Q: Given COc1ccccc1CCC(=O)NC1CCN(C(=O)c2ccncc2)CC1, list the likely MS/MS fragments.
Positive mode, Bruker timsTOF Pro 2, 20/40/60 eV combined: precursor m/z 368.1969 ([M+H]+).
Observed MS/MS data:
368.198 = 999 / 206.129 = 876 / 189.103 = 438 / 163.077 = 45 / 135.082 = 125 / 135.056 = 221 / 121.065 = 717 / 106.029 = 290 / 91.055 = 307 / 80.050 = 182 / 79.042 = 134 / 78.035 = 66
CCS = 192.3
